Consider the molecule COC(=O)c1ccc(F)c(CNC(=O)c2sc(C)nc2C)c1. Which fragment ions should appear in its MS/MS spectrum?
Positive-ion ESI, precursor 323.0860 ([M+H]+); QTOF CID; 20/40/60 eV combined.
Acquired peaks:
73.0109 <3>
109.0454 <12>
112.0219 <5>
114.0378 <12>
133.0293 <11>
137.0405 <18>
140.0171 <18>
167.0513 <28>
291.0618 <100>
309.0715 <2>
323.0869 <48>
